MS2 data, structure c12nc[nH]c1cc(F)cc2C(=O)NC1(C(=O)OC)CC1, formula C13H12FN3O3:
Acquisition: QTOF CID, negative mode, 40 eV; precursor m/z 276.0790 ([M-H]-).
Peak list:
# abundant [30-100%]
134.0287,135.0368,160.0316
# less abundant [5-30%]
173.0525,179.0492,188.0264,199.0560,200.0637
Collision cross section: 162.2
